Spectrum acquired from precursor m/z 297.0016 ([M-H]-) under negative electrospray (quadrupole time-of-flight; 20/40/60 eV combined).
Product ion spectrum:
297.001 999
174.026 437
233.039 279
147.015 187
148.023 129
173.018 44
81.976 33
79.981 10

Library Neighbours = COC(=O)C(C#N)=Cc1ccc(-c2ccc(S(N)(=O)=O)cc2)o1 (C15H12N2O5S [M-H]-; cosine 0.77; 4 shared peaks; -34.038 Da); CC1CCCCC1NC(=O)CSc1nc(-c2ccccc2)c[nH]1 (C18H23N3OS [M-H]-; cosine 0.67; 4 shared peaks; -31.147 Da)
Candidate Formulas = C11H10N2O4S2 (+2.3 ppm), C8H14ClF3O2S2 (+4.3 ppm), C11H13ClF2OS2 (+8.2 ppm); 74 CHNOPSFCl formulas within 10 ppm
Formula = C11H10N2O4S2
Fragments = 81.976 C3NS-
Smiles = c1(C(=O)OC)nc(-c2ccc(S(N)(=O)=O)cc2)cs1
Name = methyl 4-(4-sulfamoylphenyl)-1,3-thiazole-2-carboxylate
